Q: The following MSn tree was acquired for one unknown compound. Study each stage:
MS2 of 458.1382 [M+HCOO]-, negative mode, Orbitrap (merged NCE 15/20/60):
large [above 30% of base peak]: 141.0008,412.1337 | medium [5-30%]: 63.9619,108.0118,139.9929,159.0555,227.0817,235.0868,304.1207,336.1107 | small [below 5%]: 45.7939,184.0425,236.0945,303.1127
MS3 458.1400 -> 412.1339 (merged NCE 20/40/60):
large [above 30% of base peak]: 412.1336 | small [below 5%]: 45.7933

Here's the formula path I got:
C22H24N3O6S- -(CH2O2)-> C21H22N3O4S-
{"formula": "C21H23N3O4S", "smiles": "N1(C(=O)C2CC2)CCc2ccc(NC(=O)c3ccc(S(=O)(=O)N(C)C)cc3)cc21"}
